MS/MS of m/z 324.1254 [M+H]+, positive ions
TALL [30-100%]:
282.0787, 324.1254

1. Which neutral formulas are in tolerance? C17H14FN5O (-0.4 ppm), C11H22ClN5O2S (-0.5 ppm), C9H18FN7O3S (+1.7 ppm), C11H19ClF5N3 (-2.0 ppm), C10H20F3NO7 (-3.3 ppm); 23 CHNOPSFCl formulas within 5 ppm
2. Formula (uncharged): C17H14FN5O
3. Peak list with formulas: 282.0787 C14H9FN5O+
4. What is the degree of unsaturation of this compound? 13
5. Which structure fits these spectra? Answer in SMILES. c1(-c2ccc(F)cc2)nc(-c2ccc3nnn(C(C)C)c3c2)no1
6. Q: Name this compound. 6-[5-(4-FLUOROPHENYL)-1,2,4-OXADIAZOL-3-YL]-1-(PROPAN-2-YL)-1H-1,2,3-BENZOTRIAZOLE
7. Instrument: Orbitrap ID-X
8. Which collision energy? NCE 20%
